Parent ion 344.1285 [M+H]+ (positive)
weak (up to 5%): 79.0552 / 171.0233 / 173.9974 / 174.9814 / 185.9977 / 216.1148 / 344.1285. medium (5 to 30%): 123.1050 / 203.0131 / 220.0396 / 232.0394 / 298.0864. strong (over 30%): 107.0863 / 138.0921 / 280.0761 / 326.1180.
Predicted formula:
C14H21N3O5S
Parent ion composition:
C14H22N3O5S+
Molecular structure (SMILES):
CCOC(=O)c1cn[nH]c1S(=O)(=O)N1CCC2CCC(O)C1C2
Which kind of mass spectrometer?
Bruker timsTOF Pro 2
CE:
20 eV
Collision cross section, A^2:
188.1
